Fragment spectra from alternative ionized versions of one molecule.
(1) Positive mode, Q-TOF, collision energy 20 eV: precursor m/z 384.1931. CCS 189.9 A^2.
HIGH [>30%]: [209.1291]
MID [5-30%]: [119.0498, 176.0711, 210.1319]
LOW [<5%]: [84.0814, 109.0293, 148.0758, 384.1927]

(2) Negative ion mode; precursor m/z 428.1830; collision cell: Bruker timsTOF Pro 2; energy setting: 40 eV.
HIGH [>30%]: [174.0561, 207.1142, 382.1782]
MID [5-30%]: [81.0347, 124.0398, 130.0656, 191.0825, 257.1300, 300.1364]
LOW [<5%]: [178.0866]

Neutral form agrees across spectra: 383.1858 from 384.1931 as [M+H]+; 383.1848 from 428.1830 as [M+HCOO]-.
1. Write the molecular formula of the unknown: C21H25N3O4
2. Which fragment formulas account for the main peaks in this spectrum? from the [M+HCOO]- precursor, 382.1782 C21H24N3O4-, 207.1142 C11H15N2O2-, 191.0825 C10H11N2O2-, 174.0561 C10H8NO2-, 124.0398 C6H6NO2-
3. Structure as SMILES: Cc1ccccc1C(=O)NCC(=O)N1CCC(NC(=O)c2ccoc2C)CC1
4. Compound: 2-methyl-N-(1-{2-[(2-methylphenyl)formamido]acetyl}piperidin-4-yl)furan-3-carboxamide
